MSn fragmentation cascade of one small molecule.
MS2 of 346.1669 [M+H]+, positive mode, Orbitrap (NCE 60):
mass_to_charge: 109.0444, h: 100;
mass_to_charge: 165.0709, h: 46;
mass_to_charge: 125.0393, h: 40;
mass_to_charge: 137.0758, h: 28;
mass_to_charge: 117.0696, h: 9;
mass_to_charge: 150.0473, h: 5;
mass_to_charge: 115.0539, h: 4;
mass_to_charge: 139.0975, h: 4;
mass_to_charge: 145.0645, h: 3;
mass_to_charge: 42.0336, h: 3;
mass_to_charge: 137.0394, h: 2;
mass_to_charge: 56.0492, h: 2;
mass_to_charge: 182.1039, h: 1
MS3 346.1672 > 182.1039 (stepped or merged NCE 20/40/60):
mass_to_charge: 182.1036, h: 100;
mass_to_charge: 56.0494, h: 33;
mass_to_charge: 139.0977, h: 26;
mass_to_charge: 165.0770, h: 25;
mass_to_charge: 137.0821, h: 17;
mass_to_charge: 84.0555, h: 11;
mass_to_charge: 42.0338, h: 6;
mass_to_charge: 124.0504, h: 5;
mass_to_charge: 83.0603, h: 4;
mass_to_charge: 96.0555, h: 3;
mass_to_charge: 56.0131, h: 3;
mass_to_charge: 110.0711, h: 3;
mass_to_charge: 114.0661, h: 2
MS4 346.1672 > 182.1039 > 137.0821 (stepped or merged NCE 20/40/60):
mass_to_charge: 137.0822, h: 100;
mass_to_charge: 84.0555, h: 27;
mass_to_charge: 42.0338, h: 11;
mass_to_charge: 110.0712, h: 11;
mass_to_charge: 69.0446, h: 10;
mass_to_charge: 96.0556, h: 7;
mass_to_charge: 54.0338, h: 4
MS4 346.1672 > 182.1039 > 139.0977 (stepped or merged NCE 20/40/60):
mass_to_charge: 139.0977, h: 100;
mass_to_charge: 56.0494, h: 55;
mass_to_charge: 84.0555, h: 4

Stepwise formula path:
C17H21FN5O2+ -(C10H9FO)-> C7H12N5O+ -(CH3NO)-> C6H9N4+
C17H21FN5O2+ -(C10H9FO)-> C7H12N5O+ -(CHNO)-> C6H11N4+
formula: C17H20FN5O2
smiles: Fc1ccc2c(c1)OCCCC2NC(=O)N1CCn2nc(C)nc2C1
